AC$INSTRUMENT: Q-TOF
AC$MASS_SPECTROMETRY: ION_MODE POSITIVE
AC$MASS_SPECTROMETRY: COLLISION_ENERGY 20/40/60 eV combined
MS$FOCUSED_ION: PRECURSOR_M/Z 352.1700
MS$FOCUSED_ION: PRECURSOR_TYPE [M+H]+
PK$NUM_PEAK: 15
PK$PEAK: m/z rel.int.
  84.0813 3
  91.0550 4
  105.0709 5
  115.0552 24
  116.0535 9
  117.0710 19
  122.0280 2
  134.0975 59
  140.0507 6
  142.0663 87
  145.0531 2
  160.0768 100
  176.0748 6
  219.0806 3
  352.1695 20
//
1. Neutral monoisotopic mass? 351.1617
2. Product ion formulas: 176.0748 C7H14NO2S+, 160.0768 C10H10NO+, 142.0663 C10H8N+, 140.0507 C10H6N+, 134.0975 C9H12N+, 117.0710 C9H9+, 116.0535 C5H10NS+, 115.0552 C9H7+
3. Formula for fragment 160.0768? C10H10NO+
4. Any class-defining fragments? 91.0550 = benzyl/tropylium, 84.0813 = tetrahydropyridinium (piperidine type)
5. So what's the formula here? C17H25N3O3S
6. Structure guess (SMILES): CCS(=O)(=O)N1CCC(NC(=O)N2CCc3ccccc3C2)CC1
